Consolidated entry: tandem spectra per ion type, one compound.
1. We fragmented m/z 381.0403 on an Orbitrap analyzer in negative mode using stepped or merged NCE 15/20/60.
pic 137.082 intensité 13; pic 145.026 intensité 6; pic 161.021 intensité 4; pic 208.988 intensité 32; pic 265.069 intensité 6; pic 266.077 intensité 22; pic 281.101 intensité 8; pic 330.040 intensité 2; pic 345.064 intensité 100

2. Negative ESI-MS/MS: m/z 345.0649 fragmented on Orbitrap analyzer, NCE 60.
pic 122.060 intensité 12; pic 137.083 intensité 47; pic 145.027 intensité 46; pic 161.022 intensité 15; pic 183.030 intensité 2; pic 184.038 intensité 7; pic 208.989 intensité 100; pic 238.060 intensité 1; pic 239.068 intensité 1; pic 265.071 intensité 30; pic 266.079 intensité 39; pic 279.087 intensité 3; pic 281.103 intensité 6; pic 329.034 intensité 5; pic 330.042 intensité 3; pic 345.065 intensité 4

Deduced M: 346.0709 from 381.0403 as [M+Cl]-; 346.0722 from 345.0649 as [M-H]-.
Question: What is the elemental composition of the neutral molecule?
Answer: C13H13F3N4O2S
Question: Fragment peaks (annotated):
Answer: from the [M-H]- precursor, 329.034 C12H8F3N4O2S-, 208.989 C7H4F3O2S-, 145.027 C7H4F3-, 137.083 C6H9N4-, 122.060 C5H6N4-
Question: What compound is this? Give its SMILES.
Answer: CN(C)c1ncc(NS(=O)(=O)c2cccc(C(F)(F)F)c2)cn1
